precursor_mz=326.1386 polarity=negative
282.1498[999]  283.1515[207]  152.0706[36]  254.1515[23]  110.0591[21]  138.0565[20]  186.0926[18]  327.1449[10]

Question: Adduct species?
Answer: [M-H]-
Question: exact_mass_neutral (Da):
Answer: 327.1471
Question: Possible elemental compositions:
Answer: C13H30NO2PS2 (+1.0 ppm), C19H21NO4 (-3.6 ppm), C20H19F2NO (+7.4 ppm), C9H22FN7O3S (-9.2 ppm); 39 CHNOPSFCl formulas within 10 ppm
Question: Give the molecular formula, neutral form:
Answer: C19H21NO4
Question: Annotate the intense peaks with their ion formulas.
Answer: 282.1498 C18H20NO2-, 152.0706 C8H10NO2-
Question: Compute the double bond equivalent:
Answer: 10
Question: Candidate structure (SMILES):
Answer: Cc1oc(C)cc1C(=O)N1CCC(C(=O)O)(c2ccccc2)CC1
Question: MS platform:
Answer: Bruker timsTOF Pro 2
Question: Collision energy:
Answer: 20 eV
Question: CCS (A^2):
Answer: 266.1
